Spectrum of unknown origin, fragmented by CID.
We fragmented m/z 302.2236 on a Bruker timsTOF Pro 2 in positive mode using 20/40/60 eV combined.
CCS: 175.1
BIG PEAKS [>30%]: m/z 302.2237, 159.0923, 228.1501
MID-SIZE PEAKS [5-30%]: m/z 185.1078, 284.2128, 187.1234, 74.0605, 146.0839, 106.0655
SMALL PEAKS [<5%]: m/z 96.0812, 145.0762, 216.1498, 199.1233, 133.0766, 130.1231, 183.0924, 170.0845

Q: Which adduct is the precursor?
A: [M+H]+
Q: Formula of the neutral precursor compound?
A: C18H27N3O
Q: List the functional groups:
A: alcohol, tertiary amine, benzene ring, piperidine, imidazole
Q: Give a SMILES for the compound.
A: Cc1ccc2[nH]c(C3CCCN(CCC(C)(C)O)C3)nc2c1
